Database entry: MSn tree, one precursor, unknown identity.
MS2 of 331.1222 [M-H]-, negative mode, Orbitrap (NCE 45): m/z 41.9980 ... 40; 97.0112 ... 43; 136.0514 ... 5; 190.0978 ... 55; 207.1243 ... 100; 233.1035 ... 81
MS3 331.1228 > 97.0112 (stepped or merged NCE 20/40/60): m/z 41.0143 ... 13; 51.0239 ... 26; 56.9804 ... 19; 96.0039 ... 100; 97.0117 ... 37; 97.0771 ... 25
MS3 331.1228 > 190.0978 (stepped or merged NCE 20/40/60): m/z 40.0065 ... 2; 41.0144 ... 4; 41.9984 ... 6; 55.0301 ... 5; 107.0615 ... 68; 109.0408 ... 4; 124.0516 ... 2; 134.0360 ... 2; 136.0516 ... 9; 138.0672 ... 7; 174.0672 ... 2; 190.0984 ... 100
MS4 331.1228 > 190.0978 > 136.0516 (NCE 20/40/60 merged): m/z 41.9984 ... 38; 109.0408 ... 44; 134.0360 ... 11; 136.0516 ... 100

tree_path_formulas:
C16H19N4O2S- -(C11H14N4O2)-> C5H5S-
C16H19N4O2S- -(C6H7NOS)-> C10H12N3O- -(C4H6)-> C6H6N3O-
Top-ranked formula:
C16H20N4O2S
SMILES:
Cc1cc(=O)nc(N2CCC(NC(=O)Cc3cccs3)CC2)[nH]1
Any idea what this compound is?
N-(1-(4-methyl-6-oxo-1,6-dihydropyrimidin-2-yl)piperidin-4-yl)-2-(thiophen-2-yl)acetamide
